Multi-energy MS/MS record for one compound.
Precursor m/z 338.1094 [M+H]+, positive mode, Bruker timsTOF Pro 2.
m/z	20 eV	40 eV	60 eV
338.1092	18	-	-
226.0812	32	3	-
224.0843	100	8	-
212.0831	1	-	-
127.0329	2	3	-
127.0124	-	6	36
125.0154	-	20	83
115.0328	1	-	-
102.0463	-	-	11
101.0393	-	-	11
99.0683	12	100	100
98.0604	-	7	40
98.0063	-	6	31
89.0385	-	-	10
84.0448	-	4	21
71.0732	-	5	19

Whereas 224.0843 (C12H15ClNO+) is the most intense fragment under gentle conditions, 99.0683 (C5H9NO+) prevails under harsh ones.
Which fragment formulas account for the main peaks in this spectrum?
224.0843 C12H15ClNO+, 125.0154 C7H6Cl+, 102.0463 C8H6+, 101.0393 C8H5+, 99.0683 C5H9NO+, 98.0604 C5H8NO+, 98.0063 C4H4NS+, 89.0385 C7H5+
Chemical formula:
C16H20ClN3OS
Which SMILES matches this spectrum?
CN1CCOC(C(NCc2cscn2)c2ccc(Cl)cc2)C1
